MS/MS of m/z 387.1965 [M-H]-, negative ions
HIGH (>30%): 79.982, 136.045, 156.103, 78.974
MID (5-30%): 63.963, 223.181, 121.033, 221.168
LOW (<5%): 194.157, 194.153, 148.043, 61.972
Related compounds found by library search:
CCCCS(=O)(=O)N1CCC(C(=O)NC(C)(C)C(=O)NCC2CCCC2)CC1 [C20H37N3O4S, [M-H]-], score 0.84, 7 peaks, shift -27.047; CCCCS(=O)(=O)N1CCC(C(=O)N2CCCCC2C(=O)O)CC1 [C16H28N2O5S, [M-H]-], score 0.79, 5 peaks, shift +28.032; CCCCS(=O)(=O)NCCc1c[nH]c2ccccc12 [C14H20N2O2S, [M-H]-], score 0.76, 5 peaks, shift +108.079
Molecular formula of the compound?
C18H32N2O5S
Determine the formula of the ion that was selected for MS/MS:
C18H31N2O5S-
Can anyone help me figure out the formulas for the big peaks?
156.103 C8H14NO2-, 136.045 C4H10NO2S-, 79.982 H2NO2S-
Mass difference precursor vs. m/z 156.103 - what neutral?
C10H17NO3S
Candidate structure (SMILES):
CCCCS(=O)(=O)N1CCC(C(=O)NC2(C(=O)O)CCC(C)CC2)CC1
Which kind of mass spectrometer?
Bruker timsTOF Pro 2
Collision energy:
60 eV
CCS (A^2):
192.3
